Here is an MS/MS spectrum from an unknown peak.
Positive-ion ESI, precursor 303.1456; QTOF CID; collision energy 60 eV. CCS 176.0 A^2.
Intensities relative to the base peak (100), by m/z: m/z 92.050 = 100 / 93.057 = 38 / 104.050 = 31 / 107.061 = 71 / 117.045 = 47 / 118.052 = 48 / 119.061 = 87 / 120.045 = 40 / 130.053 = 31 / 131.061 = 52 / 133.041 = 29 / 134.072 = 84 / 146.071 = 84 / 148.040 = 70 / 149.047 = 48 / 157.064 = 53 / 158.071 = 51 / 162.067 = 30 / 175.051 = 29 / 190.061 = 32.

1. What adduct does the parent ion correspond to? [M+H]+
2. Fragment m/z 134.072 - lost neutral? C8H11NO3
3. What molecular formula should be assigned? C15H18N4O3
4. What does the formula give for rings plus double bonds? 9
5. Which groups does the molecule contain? aniline nitrogen; benzene ring
6. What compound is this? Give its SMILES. CCCCc1nc(CNc2ccc3oc(=O)n(C)c3c2)no1
7. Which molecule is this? 5-{[(5-butyl-1,2,4-oxadiazol-3-yl)methyl]amino}-3-methyl-2,3-dihydro-1,3-benzoxazol-2-one
